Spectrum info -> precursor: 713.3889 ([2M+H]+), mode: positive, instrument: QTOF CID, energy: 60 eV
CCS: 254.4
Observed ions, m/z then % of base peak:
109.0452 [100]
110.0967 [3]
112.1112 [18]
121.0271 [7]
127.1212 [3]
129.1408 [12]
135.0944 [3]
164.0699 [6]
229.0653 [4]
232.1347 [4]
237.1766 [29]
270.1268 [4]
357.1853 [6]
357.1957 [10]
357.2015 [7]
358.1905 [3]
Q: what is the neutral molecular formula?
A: C21H25FN2O2
Q: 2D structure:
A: CC(N)C1CCCN(C(=O)c2ccccc2OCc2ccc(F)cc2)C1
